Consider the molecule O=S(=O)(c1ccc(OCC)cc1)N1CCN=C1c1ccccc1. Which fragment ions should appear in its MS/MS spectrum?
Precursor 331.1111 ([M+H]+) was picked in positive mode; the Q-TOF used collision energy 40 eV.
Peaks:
(121.065 999) (C8H9O+); (109.029 535); (77.039 433) (C6H5+); (91.054 348) (C7H7+); (185.027 293) (C8H9O3S+); (145.076 223) (C9H9N2+); (137.060 220); (149.072 217); (65.039 77) (C5H5+); (103.054 68) (C8H7+); (93.033 67) (C6H5O+); (117.057 57) (C8H7N+); (178.005 50); (93.070 49) (C7H9+); (92.026 39) (C6H4O+); (81.034 36)
Collision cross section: 173.6
